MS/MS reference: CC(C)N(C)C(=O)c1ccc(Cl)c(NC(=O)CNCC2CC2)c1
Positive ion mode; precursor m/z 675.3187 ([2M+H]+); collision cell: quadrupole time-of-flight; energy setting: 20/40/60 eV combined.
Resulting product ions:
84.0810 : 12 = C5H10N+; 227.0952 : 43 = C11H16ClN2O+; 284.1164 : 26 = C13H19ClN3O2+; 338.1633 : 100 = C17H25ClN3O2+
